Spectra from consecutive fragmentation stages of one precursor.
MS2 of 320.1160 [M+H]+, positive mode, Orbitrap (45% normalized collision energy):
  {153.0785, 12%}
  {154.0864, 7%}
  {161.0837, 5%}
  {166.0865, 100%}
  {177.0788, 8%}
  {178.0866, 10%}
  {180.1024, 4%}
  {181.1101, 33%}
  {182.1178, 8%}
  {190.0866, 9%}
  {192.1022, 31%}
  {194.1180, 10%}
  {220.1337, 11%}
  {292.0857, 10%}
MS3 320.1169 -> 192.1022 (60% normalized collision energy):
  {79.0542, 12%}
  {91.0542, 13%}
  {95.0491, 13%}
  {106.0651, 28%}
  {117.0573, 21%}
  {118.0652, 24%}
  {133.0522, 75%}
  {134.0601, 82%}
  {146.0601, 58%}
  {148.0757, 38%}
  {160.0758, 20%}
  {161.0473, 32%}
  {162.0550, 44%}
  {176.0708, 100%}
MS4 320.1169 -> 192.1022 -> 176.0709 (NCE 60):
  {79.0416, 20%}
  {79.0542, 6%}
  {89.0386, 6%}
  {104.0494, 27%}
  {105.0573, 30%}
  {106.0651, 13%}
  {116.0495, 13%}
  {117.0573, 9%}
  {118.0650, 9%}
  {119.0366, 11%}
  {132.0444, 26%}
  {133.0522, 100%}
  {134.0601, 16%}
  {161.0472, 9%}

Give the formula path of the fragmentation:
C13H22NO6S+ -(C2H8O4S)-> C11H14NO2+ -(CH4)-> C10H10NO2+
formula: C13H21NO6S
class: Benzenoids > Benzene and substituted derivatives > Methoxybenzenes
name: DAOS
smiles: CCN(CC(O)CS(=O)(=O)O)c1cc(OC)cc(OC)c1
